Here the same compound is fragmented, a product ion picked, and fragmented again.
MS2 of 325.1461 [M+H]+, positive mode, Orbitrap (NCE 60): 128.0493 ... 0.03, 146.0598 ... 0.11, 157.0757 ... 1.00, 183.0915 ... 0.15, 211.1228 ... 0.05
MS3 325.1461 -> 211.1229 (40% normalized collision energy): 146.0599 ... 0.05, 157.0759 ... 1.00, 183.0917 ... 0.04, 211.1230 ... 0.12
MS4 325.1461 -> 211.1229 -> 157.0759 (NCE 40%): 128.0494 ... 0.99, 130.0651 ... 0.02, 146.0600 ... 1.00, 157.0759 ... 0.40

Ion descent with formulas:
C18H18FN4O+ -(C4H3FN2O)-> C14H15N2+ -(C4H6)-> C10H9N2+
{"formula": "C18H17FN4O", "smiles": "Fc1cnc(OC2CCN(c3ccc4ccccc4n3)CC2)nc1"}
